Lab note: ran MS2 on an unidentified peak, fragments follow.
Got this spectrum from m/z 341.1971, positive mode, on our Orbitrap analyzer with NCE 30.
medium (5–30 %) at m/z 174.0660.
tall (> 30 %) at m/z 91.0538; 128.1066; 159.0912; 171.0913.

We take [M+H]+, so the intact neutral weighs 341.1971 - 1.0073 = 340.1898 Da.
5 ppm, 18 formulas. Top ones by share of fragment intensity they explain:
C19H24N4O2 -0.3 ppm, 100%
C16H25FN4O3 -3.7 ppm, 83%
C12H21FN10O +4.2 ppm, 100%
Candidate C19H24N4O2 preferred (-0.3 ppm, RDBE 10); candidates such as C12H21FN10O achieve the same coverage only with more heteroatom kinds.
Can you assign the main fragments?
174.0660 C9H8N3O+, loss of C10H17NO
171.0913 C11H11N2+, loss of C8H14N2O2
159.0912 C10H11N2+, loss of C9H14N2O2
128.1066 C7H14NO+, loss of C12H11N3O
91.0538 C7H7+, loss of C12H18N4O2; benzyl/tropylium
We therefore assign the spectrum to O=C(NCc1cnn(Cc2ccccc2)c1)N1CCOCC2(CC2)C1, a compound of formula C19H24N4O2.
